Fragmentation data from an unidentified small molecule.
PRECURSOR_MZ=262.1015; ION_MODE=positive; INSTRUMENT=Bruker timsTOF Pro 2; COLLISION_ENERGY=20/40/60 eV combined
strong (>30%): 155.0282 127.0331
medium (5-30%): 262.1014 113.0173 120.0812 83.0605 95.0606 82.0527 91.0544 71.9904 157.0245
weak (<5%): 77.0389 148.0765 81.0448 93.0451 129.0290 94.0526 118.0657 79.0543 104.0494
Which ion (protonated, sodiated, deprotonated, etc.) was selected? [M+H]+. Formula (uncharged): C13H15N3OS. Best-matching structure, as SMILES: CN(C(=O)CSc1nccn1C)c1ccccc1. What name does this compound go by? N-methyl-2-[(1-methyl-1H-imidazol-2-yl)sulfanyl]-N-phenylacetamide.
